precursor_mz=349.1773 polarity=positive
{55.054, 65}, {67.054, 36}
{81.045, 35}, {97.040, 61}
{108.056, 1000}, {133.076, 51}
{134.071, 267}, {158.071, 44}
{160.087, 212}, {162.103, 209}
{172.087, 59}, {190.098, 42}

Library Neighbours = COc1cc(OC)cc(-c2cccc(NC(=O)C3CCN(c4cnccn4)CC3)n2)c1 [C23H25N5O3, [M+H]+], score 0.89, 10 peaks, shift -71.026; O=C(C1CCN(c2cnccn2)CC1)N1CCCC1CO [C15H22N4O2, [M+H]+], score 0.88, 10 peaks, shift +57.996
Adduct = [M+H]+
Formula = C19H20N6O
Groups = amide; benzene ring; piperidine; imidazole
Smiles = O=C(Nc1ccc(-c2cnc[nH]2)cc1)C1CCN(c2cnccn2)CC1
Instrument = Orbitrap ID-X
Collision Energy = NCE 60%
